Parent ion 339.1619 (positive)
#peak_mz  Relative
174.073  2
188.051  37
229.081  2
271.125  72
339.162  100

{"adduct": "[M+H]+", "formula": "C19H19FN4O", "rdbe": "12", "smiles": "Cc1cc(C(=O)N2CCCC(n3ccnc3)C2)c2ccc(F)cc2n1", "name": "7-fluoro-4-[3-(1H-imidazol-1-yl)piperidine-1-carbonyl]-2-methylquinoline", "instrument": "Bruker timsTOF Pro 2", "collision_energy": "20 eV", "ccs": "183.1"}
